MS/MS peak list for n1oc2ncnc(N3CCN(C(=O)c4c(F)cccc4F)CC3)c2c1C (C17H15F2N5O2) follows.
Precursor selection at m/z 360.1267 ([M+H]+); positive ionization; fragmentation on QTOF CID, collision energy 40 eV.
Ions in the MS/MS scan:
210.0739/4 = C11H10F2NO+ | 184.0576/7 = C9H8F2NO+ | 177.0778/10 | 163.0652/3 | 162.0670/15
141.0153/100 = C7H3F2O+ | 136.0512/3 | 135.0567/3 | 113.0205/6 = C6H3F2+
